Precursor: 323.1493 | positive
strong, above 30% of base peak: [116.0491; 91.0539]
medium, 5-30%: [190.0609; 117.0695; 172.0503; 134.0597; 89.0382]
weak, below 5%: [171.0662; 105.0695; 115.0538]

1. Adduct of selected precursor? [M+H]+
2. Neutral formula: C18H18N4O2
3. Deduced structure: O=C(NC(CO)Cc1ccccc1)c1cc(-c2ccccn2)n[nH]1
4. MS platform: Orbitrap ID-X
5. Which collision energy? NCE 60
